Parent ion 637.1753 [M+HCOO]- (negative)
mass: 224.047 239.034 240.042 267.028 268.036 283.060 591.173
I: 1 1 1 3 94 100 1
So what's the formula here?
C28H32O14
Structure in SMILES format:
COc1ccc(-c2coc3cc(OC4OC(COC5OC(C)C(O)C(O)C5O)C(O)C(O)C4O)cc(O)c3c2=O)cc1
Instrument:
Orbitrap ID-X
Energy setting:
merged NCE 15/20/60
